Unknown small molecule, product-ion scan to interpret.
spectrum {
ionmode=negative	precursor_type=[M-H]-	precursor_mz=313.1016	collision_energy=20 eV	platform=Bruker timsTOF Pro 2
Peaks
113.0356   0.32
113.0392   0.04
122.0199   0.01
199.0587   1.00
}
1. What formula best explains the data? C17H18N2O2S
2. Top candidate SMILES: CC(NC(=O)C(Sc1ccccc1)c1ccccc1)C(N)=O
